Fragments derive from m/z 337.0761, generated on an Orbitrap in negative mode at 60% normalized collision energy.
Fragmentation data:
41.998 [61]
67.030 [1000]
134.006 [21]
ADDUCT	[M-H]-
FORMULA	C17H14N4O2S
GROUPS	amide, benzene ring, furan, pyrazole, thiazole
SMILES	O=C(NCC(c1ccco1)n1cccn1)c1ccc2ncsc2c1
